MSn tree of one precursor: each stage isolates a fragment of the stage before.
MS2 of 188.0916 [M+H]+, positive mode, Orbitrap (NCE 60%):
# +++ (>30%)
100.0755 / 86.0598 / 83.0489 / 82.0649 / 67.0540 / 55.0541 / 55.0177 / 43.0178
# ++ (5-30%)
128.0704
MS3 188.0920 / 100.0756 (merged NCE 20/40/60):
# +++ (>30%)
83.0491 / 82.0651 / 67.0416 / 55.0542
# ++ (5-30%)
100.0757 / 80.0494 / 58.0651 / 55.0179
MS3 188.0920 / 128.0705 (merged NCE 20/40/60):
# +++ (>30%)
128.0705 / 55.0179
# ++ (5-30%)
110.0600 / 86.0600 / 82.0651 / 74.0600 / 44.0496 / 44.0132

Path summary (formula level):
C8H14NO4+, minus C3H4O3 gives C5H10NO+
C8H14NO4+, minus C2H4O2 gives C6H10NO2+
Q: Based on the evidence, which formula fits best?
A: C8H13NO4
Q: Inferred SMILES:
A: CC(=O)NC(C)C(=O)CCC(=O)O
Q: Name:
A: Alaremycin 2
